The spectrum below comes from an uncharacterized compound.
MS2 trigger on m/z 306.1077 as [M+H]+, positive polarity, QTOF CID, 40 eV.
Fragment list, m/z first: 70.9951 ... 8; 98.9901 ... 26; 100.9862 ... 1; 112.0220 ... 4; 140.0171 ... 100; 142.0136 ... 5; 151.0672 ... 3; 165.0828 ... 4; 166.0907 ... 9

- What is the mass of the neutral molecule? 305.0998
- Which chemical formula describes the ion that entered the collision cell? C15H17FN3OS+
- Propose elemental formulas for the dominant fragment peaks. 166.0907 C9H11FN2+; 165.0828 C9H10FN2+; 140.0171 C6H6NOS+; 112.0220 C5H6NS+
- Which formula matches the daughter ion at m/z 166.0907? C9H11FN2+
- Neutral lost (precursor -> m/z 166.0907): C6H6NOS
- Give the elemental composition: C15H16FN3OS
- What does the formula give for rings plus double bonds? 9
- Detected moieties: amide, aniline nitrogen, benzene ring, thiazole, aryl fluoride
- Translate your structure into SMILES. Cc1nc(C(=O)N2CCN(C)c3ccc(F)cc32)c(C)s1
- Name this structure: 4-(2,5-dimethyl-1,3-thiazole-4-carbonyl)-6-fluoro-1-methyl-1,2,3,4-tetrahydroquinoxaline
